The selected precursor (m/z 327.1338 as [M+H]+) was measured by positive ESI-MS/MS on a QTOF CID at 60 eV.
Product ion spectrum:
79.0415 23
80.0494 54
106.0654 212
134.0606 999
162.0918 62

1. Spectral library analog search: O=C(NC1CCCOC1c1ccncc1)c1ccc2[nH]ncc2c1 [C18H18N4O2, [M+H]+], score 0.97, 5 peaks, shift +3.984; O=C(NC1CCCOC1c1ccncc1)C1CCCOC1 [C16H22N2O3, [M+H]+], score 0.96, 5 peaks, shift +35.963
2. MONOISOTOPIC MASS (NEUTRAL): 326.1267
3. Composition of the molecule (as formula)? C18H18N2O4
4. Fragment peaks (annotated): 162.0918 C10H12NO+; 134.0606 C8H8NO+; 106.0654 C7H8N+; 80.0494 C5H6N+
5. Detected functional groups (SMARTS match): carboxylic acid, amide, benzene ring, pyridine
6. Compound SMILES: O=C(O)c1cccc(C(=O)NC2CCCOC2c2ccncc2)c1
